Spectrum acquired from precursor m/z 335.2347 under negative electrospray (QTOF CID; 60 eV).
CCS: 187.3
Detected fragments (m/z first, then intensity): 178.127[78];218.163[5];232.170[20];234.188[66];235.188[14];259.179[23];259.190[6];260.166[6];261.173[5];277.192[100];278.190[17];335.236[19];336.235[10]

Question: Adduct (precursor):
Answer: [M-H]-
Question: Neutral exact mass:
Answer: 336.2413
Question: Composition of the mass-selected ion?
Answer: C19H31N2O3-
Question: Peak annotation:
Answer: 277.192 C16H25N2O2-, 260.166 C16H22NO2-, 259.179 C16H23N2O-, 234.188 C15H24NO-, 232.170 C15H22NO-
Question: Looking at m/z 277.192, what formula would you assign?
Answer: C16H25N2O2-
Question: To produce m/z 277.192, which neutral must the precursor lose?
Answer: C3H6O
Question: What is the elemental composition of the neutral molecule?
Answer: C19H32N2O3
Question: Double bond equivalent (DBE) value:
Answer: 5
Question: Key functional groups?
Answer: amide; alcohol
Question: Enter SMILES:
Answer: CC(C)C(NC(=O)C12CC3CC(CC(C3)C1)C2)C(=O)NCCCO
Question: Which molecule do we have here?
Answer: 2-[(adamantan-1-yl)formamido]-N-(3-hydroxypropyl)-3-methylbutanamide
